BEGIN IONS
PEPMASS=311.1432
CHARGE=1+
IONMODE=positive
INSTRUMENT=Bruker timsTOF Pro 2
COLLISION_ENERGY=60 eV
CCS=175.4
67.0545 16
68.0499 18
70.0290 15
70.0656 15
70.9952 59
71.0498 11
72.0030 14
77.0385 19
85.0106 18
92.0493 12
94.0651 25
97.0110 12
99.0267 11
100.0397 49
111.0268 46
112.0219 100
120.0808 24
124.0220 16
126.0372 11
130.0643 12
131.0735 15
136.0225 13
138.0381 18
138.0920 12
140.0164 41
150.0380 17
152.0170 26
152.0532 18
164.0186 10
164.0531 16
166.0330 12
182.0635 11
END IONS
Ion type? [M+H]+. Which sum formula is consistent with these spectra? C15H22N2O3S. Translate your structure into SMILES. COC1CCN(C(=O)c2sc(C3CCCOC3)nc2C)C1.
